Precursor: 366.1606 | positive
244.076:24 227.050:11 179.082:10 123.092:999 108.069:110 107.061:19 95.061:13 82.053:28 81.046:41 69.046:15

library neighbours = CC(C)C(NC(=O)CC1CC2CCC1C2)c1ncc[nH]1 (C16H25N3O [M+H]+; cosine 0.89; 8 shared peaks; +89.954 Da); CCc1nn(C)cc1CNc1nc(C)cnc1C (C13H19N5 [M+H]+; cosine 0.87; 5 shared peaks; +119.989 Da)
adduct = [M+H]+
neutral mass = 365.1522
formula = C16H23N5O3S
precursor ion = C16H24N5O3S+
fragments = 123.092 C7H11N2+, 108.069 C6H8N2+, 81.046 C4H5N2+
rdbe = 8
name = N-[1-(1H-imidazol-2-yl)-2-methylpropyl]-5-(pyrrolidine-1-carbonyl)-1H-pyrrole-3-sulfonamide
smiles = c1(C(NS(=O)(=O)c2c[nH]c(C(=O)N3CCCC3)c2)C(C)C)ncc[nH]1
instrument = Bruker timsTOF Pro 2
collision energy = 40 eV
ccs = 193.5
